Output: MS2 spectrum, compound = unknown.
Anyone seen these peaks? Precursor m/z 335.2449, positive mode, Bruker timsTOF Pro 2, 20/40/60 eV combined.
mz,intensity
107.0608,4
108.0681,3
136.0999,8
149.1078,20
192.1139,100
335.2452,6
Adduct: [M+H]+
Formula: C18H30N4O2
Smiles: CC(C)CC1COCCN1C(=O)NCCc1cn2c(n1)CCCC2
